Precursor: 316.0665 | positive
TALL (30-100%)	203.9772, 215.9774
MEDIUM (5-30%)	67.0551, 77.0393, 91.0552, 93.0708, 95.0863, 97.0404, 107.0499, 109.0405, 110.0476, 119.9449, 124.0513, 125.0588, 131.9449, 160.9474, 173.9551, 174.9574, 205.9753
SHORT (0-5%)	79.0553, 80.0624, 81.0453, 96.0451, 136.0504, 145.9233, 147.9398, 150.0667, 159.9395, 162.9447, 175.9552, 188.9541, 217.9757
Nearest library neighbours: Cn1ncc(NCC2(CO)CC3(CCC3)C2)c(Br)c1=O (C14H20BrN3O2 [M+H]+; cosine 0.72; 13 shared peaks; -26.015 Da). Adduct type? [M+H]+. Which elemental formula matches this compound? C12H18BrN3O2. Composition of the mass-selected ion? C12H19BrN3O2+. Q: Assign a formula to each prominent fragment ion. 215.9774 C6H7BrN3O+, 203.9772 C5H7BrN3O+, 95.0863 C7H11+, 93.0708 C7H9+, 67.0551 C5H7+. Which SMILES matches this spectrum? Cn1ncc(NCC2(O)CCCCC2)c(Br)c1=O. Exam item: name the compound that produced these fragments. 4-bromo-5-{[(1-hydroxycyclohexyl)methyl]amino}-2-methyl-2,3-dihydropyridazin-3-one. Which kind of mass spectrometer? Bruker timsTOF Pro 2. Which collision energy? 60 eV. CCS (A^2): 162.1.
